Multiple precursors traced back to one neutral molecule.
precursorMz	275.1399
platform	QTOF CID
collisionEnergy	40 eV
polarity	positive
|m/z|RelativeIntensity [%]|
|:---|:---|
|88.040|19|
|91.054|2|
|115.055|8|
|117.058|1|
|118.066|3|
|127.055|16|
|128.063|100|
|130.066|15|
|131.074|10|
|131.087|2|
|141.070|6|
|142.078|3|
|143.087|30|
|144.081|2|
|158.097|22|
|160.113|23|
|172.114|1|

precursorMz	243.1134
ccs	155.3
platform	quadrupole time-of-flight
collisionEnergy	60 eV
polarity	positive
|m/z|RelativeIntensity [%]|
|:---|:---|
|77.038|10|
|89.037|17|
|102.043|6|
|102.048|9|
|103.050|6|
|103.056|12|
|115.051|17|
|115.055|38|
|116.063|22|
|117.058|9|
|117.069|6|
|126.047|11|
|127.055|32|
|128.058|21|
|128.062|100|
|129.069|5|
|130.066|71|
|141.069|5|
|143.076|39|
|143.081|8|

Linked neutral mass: 274.1326 from 275.1399 as [M+H]+; 274.1323 from 243.1134 as [M+H-CH3OH]+
FORMULA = C15H18N2O3
FRAGMENTS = from the [M+H]+ precursor, 160.113 C11H14N+, 158.097 C11H12N+, 143.087 C11H11+, 128.063 C10H8+, 88.040 C3H6NO2+
SMILES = c12ccccc1CN(C(=O)CNC(=O)OC)CC21CC1
